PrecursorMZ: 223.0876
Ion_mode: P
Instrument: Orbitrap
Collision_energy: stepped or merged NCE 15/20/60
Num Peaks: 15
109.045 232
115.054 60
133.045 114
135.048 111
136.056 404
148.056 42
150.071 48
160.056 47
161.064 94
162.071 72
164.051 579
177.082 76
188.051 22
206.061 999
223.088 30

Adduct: [M+H]+
Fragments: 206.061 C11H9FNO2+, 136.056 C8H7FN+, 109.045 C7H6F+
Diagnostic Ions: 109.045 = fluorobenzyl
Formula: C11H11FN2O2
Rdbe: 7
Groups: carboxylic acid; primary amine; benzene ring; indole; aryl fluoride
Smiles: NC(Cc1c[nH]c2cc(F)ccc12)C(=O)O
Name: 6-Fluoro-DL-tryptophan
